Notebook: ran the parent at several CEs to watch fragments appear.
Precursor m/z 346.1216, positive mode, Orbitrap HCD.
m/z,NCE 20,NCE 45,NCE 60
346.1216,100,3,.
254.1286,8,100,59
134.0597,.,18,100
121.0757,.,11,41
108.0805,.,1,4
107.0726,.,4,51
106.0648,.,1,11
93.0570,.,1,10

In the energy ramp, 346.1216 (C17H20N3O3S+) starts as the base peak and 134.0597 (C8H8NO+) ends as it.
1. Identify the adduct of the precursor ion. [M+H]+
2. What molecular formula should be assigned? C17H19N3O3S
3. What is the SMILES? Cc1ccc(CC(=O)Nc2cccc(N3CCCS3(=O)=O)c2)cn1
